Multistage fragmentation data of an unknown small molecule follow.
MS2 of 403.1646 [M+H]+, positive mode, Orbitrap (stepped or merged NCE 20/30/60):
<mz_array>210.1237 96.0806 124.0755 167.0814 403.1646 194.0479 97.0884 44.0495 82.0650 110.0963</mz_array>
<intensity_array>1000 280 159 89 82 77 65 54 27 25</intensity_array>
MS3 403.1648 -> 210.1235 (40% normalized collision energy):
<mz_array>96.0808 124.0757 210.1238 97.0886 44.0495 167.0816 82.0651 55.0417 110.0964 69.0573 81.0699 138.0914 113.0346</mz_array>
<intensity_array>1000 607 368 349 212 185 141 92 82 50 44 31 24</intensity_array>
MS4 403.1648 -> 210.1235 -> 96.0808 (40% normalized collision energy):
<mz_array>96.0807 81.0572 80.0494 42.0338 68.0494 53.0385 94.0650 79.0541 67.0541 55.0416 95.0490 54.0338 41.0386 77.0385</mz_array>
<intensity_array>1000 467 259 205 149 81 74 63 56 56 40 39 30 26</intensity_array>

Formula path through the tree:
C19H24ClN6O2+ -(C9H8ClN3)-> C10H16N3O2+ -(C4H6N2O2)-> C6H10N+
Which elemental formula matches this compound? C19H23ClN6O2. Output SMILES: Cn1c(CN2CCC(C3(C)NC(=O)NC3=O)CC2)nnc1-c1ccc(Cl)cc1.
